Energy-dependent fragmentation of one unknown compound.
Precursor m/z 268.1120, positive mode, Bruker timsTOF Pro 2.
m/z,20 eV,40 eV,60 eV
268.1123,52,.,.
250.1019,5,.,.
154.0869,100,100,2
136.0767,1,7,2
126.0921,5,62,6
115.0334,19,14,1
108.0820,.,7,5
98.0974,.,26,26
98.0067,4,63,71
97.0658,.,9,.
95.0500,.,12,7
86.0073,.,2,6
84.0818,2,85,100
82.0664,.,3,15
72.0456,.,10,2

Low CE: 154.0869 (C8H12NO2+) most intense. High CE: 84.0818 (C5H10N+) most intense.
Precursor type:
[M+H]+
Molecular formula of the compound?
C12H17N3O2S
In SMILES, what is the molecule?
CN1CCCCC(C(=O)NCc2nccs2)C1=O
